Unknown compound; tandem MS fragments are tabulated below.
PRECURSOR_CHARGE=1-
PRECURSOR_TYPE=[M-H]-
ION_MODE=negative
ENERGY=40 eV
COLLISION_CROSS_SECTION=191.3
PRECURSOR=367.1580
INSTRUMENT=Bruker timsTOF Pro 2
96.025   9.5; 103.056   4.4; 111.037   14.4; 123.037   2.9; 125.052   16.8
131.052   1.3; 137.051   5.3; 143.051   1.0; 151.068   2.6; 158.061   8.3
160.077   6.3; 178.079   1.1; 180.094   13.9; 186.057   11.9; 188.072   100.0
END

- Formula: C20H21FN4O2
- Connectivity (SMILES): CN1CC(C(=O)N2CCN(c3cncc(F)c3)CC2)c2ccccc2C1=O
